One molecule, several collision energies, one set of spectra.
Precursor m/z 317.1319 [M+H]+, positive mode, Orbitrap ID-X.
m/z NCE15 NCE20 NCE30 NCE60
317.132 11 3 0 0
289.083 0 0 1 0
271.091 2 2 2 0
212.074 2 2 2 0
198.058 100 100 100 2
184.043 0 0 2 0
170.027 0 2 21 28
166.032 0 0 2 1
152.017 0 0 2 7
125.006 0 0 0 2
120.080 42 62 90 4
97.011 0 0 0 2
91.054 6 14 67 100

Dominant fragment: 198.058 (C9H12NO2S+) at low energy, 91.054 (C7H7+) at high energy.
Q: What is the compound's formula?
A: C17H20N2O2S
Q: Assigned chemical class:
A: Thienopyridines
Q: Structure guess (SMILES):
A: CCOC(=O)c1c(N)sc2c1CCN(Cc1ccccc1)C2
Q: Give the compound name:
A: Tinoridine
